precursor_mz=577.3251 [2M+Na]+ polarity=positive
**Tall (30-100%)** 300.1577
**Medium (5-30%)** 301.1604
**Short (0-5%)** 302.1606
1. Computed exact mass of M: 277.1678
2. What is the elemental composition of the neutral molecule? C16H23NO3
3. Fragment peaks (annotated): 300.1577 C16H23NNaO3+
4. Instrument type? Bruker timsTOF Pro 2
5. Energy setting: 40 eV
6. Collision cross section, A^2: 246.7
